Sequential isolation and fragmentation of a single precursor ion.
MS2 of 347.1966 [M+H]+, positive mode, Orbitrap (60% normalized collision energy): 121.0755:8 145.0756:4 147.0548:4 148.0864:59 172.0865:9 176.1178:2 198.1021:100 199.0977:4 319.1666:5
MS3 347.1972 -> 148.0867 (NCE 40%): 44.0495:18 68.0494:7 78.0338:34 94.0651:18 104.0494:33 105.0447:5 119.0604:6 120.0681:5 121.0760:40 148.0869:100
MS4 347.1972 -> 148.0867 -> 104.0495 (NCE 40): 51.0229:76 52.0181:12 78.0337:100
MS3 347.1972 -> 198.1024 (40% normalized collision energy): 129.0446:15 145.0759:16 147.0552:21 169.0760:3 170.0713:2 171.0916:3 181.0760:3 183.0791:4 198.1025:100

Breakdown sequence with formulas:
C20H23N6+ -(C12H13N3)-> C8H10N3+ -(CH4N2)-> C7H6N+
C20H23N6+ -(C8H11N3)-> C12H12N3+
Molecular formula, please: C20H22N6
Structure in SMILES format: c1ccc2nc(N3CCN(c4cc(C5CCC5)ncn4)CC3)cnc2c1
